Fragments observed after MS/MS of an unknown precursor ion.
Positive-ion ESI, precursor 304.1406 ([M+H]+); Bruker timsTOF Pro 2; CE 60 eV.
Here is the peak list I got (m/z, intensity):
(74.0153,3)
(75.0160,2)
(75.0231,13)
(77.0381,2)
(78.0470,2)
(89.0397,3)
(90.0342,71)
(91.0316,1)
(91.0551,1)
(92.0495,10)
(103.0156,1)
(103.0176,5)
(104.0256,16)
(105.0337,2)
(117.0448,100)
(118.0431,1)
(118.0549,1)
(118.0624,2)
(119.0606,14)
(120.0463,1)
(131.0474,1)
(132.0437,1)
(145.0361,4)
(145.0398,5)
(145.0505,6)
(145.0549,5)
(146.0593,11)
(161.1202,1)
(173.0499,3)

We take [M+H]+, so the intact neutral weighs 304.1406 - 1.0073 = 303.1333 Da.
29 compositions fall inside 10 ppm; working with C14H17N5O3 (+0.6 ppm; RDBE 9).
Identify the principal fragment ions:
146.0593 C9H8NO+, loss of C5H10N4O2
145.0505 C7H5N4+, loss of C7H13NO3
103.0176 C7H3O+, loss of C7H15N5O2
92.0495 C6H6N+, loss of C8H12N4O3
90.0342 C6H4N+, loss of C8H14N4O3
89.0397 C7H5+, loss of C7H13N5O3
75.0231 C6H3+, loss of C8H15N5O3
Assign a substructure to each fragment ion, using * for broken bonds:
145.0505 *c1ccc(-n2cnnn2)cc1
103.0176 *C(=O)c1ccc(*)cc1
75.0231 *c1ccc(*)cc1
Taken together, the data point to CC(C)CC(NC(=O)c1ccc(-n2cnnn2)cc1)C(=O)O (C14H17N5O3).
